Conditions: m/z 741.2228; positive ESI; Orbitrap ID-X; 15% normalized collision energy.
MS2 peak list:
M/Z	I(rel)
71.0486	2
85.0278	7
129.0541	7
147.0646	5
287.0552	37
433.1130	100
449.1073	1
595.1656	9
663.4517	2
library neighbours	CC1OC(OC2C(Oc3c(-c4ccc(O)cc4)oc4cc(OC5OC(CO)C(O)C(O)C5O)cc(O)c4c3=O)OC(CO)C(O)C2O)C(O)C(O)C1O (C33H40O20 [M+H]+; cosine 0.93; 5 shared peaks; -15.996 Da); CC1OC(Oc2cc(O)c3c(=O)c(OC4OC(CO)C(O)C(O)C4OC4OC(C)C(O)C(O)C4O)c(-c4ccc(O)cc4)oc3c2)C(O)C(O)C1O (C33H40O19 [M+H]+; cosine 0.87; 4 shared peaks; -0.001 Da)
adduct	[M+H]+
formula	C33H40O19
precursor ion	C33H41O19+
class	Phenylpropanoids and polyketides > Flavonoids
groups	phenol, alcohol, glycoside, benzene ring
smiles	CC1OC(OCC2OC(Oc3c(-c4ccc(O)cc4)oc4cc(OC5OC(C)C(O)C(O)C5O)cc(O)c4c3=O)C(O)C(O)C2O)C(O)C(O)C1O
name	Robinin
reported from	Melilotus officinalis, Phaseolus vulgaris, Oxytropis muricata, among others
